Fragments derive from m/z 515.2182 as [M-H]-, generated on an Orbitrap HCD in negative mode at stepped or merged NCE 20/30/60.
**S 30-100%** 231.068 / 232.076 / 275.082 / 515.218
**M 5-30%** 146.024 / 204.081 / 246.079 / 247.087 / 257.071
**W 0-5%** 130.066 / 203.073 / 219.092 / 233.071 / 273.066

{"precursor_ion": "C31H27N6O2-", "formula": "C31H28N6O2", "rdbe": "21", "class": "Isoindoles and derivatives / Isoindolines", "smiles": "Cn1cnc(Cn2ccc3ccc(CNCc4[nH]c5ccccc5c4C4NC(=O)c5ccc(O)cc54)cc32)c1"}
